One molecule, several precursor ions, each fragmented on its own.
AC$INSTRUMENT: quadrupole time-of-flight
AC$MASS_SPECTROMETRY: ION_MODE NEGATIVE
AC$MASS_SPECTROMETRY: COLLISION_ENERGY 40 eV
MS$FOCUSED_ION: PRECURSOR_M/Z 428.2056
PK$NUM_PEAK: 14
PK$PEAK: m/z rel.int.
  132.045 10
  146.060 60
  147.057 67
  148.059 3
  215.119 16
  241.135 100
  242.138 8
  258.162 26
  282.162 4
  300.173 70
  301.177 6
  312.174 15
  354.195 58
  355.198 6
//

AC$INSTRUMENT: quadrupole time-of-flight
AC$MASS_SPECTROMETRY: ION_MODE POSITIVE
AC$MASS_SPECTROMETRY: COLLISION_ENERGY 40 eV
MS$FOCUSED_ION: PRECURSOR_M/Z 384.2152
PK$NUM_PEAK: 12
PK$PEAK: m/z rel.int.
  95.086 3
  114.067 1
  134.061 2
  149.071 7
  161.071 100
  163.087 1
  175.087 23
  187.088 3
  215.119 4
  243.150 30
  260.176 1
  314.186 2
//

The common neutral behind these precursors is 383.2074 from 428.2056 as [M+HCOO]-; 383.2079 from 384.2152 as [M+H]+.
Question: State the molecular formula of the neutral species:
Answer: C19H25N7O2
Question: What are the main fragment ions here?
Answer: from the [M+HCOO]- precursor, 300.173 C17H22N3O2-; 258.162 C15H20N3O-; 241.135 C15H17N2O-; 147.057 C8H7N2O-; 146.060 C9H8NO-
Question: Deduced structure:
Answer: C1(C(C)NC(=O)CCn2cnnn2)CCN(c2nc3cc(C)ccc3o2)CC1
